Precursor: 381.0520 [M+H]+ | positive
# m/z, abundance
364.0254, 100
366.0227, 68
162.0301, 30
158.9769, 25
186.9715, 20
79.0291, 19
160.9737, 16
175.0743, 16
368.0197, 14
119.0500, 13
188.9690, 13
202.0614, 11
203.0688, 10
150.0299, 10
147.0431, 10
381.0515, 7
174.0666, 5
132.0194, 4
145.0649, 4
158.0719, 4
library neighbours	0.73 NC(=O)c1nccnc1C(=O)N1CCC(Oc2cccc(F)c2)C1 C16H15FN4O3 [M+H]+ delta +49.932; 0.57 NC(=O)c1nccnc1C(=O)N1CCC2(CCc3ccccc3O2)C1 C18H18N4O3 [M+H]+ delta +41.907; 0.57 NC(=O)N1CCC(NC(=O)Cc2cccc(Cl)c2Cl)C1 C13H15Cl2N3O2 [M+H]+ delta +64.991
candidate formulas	C16H14Cl2N4O3 (+1.1 ppm), C12H14F2N4O4S2 (+6.0 ppm), C9H8ClF3N10O2 (-6.6 ppm), C17H17O6PS (-9.5 ppm); 201 CHNOPSFCl formulas within 10 ppm
formula	C16H14Cl2N4O3
neutral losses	H3N (ammonia) to 364.0254
smiles	NC(=O)c1nccnc1C(=O)N1CCC(Oc2ccc(Cl)c(Cl)c2)C1
instrument	Bruker timsTOF Pro 2
collision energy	stepped 20/40/60 eV
ccs	179.3
